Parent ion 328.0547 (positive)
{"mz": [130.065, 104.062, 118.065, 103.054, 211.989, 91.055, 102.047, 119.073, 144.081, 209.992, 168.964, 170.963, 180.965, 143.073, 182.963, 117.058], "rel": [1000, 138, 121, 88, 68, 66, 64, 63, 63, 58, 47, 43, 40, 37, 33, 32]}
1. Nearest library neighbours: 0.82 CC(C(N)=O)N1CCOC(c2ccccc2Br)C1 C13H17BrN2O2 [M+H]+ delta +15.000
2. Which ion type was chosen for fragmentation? [M+H]+
3. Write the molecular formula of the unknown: C14H18BrNO3
4. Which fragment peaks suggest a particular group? 91.055 = benzyl/tropylium
5. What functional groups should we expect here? carboxylic acid; tertiary amine; benzene ring; morpholine; aryl bromide
6. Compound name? 2-[2-(2-bromophenyl)morpholin-4-yl]butanoic acid
7. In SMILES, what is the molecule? c1cccc(C2CN(C(CC)C(=O)O)CCO2)c1Br
8. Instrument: Bruker timsTOF Pro 2
9. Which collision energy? 60 eV
10. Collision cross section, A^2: 165.0
